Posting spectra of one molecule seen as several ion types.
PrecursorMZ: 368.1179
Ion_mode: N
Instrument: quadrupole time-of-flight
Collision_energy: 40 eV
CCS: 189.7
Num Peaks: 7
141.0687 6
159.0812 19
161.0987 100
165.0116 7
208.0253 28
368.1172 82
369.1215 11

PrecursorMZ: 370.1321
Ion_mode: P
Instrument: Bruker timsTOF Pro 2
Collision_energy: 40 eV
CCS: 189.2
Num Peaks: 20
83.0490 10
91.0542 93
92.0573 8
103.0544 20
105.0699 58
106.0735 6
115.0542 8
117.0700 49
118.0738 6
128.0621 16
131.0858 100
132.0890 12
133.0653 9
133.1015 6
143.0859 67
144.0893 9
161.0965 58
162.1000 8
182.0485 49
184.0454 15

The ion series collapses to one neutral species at 369.1252 from 368.1179 as [M-H]-, 369.1248 from 370.1321 as [M+H]+.
{"formula": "C20H20ClN3O2", "fragments": "from the [M-H]- precursor, 161.0987 C11H13O-, 159.0812 C11H11O-", "smiles": "Cn1c(NC(=O)C2(c3ccccc3)CCOCC2)nc2cc(Cl)ccc21"}
